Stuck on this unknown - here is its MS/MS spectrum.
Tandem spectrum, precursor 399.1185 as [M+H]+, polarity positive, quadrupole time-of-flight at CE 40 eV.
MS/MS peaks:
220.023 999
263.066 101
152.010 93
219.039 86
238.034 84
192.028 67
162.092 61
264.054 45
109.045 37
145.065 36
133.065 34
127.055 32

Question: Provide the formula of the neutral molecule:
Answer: C21H19FN2O3S
Question: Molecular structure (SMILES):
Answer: O=C(c1csc(Cc2ccccc2F)n1)N1CCOC(c2cccc(O)c2)C1
